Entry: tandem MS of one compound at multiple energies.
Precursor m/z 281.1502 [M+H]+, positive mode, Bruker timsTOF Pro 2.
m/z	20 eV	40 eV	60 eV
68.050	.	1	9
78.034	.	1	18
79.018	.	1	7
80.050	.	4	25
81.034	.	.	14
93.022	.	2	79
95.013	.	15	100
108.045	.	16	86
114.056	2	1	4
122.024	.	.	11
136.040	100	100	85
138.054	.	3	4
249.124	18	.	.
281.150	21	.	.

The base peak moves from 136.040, C7H6NO2+, at the lowest energy to 95.013, C5H3O2+, at the highest.
{"fragments": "249.124 C13H17N2O3+, 136.040 C7H6NO2+, 122.024 C6H4NO2+, 108.045 C6H6NO+, 95.013 C5H3O2+, 93.022 C5H3NO+, 81.034 C5H5O+, 80.050 C5H6N+", "formula": "C14H20N2O4", "name": "3-(2-methoxyethyl)-4-(6-methoxypyridine-3-carbonyl)morpholine", "smiles": "COCCC1COCCN1C(=O)c1ccc(OC)nc1"}
